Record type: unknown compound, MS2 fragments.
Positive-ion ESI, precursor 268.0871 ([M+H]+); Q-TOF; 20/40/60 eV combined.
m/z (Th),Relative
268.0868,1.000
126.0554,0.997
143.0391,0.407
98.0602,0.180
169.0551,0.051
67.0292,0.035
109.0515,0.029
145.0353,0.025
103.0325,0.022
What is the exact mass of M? 267.0790
State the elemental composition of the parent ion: C10H14N5O2S+
Candidate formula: C10H13N5O2S
Unsaturation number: 7
Canonical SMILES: c1c(N)nc(SCCN2C(=O)CCC2=O)nc1N
